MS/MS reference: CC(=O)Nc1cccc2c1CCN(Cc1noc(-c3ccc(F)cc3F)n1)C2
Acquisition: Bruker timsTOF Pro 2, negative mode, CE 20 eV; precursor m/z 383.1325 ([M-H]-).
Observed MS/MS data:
m/z 177.047 (I 0.055) (C9H6FN2O-)
m/z 181.022 (I 1.000) (C8H3F2N2O-)
m/z 199.089 (I 0.033)
m/z 321.115 (I 0.043) (C18H14FN4O-)
m/z 337.145 (I 0.027)
m/z 363.126 (I 0.153) (C20H16FN4O2-)
Collision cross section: 194.2
